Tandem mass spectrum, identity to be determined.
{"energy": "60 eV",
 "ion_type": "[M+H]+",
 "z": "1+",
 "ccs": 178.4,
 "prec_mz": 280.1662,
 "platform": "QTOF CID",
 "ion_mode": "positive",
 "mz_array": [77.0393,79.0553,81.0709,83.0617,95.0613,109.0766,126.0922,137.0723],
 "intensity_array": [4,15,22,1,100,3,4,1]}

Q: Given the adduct [M+H]+, what is the neutral mass? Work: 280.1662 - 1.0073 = 279.1589 Da.
10 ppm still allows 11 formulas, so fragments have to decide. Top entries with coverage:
C11H22FN3O4 -1.8 ppm, 100%
C14H21N3O3 +2.3 ppm, 100%
C12H23F2N3S +3.0 ppm, 93%
C8H22N7O2P +6.0 ppm, 97%
C12H18FN7 -6.6 ppm, 96%
Equal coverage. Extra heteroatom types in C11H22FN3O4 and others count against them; C14H21N3O3 stands (+2.3 ppm, RDBE 6).
Fragment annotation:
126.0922 C7H12NO+, loss of C7H10N2O2
95.0613 C5H7N2+, loss of C9H15NO3
81.0709 C6H9+, loss of C8H13N3O3
79.0553 C6H7+, loss of C8H15N3O3
77.0393 C6H5+, loss of C8H17N3O3
These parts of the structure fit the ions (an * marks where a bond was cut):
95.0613 *Cc1cnn(C)c1
81.0709 *C1CCC(*)CC1
79.0553 *C1CCC(*)CC1
Output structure Cn1cc(CCC(=O)NC2CCC(C(=O)O)CC2)cn1, formula C14H21N3O3.
